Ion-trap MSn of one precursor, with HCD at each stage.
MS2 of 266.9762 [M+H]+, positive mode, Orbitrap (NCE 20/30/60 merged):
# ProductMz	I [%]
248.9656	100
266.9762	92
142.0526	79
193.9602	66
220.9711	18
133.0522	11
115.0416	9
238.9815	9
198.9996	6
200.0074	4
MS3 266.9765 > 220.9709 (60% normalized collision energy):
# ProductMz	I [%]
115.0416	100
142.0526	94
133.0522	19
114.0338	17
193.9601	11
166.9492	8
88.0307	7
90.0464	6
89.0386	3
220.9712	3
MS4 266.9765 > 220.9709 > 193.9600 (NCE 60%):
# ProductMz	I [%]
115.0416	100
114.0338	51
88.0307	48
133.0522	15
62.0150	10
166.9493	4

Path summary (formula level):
C10H8BrN2O2+ -(CH2O2)-> C9H6BrN2+ -(CHN)-> C8H5BrN+
1. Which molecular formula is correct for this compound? C10H7BrN2O2
2. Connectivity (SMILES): O=C(O)c1cccc(-n2cc(Br)cn2)c1
3. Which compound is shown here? 3-(4-bromo-1H-pyrazol-1-yl)benzoic acid
